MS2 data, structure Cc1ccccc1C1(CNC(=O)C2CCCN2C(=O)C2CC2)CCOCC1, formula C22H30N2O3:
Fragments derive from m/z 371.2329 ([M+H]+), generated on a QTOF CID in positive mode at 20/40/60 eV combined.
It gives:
{69.0337 [8] [C4H5O+] / 70.0654 [76] [C4H8N+] / 105.0701 [2] [C8H9+] / 138.0917 [100] [C8H12NO+] / 143.0855 [2] [C11H11+] / 166.0868 [85] [C9H12NO2+] / 303.2059 [3] [C18H27N2O2+] / 371.2334 [25] [C22H31N2O3+]}
CCS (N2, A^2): 190.3
